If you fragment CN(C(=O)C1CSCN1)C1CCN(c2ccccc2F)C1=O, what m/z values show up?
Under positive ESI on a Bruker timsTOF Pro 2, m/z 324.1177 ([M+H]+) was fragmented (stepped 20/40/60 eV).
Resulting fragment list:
big peaks [>30%] | 124.057, 209.110
mid-size peaks [5-30%] | 88.023, 122.041, 181.114, 221.110
small peaks [<5%] | 77.039, 191.099, 324.119
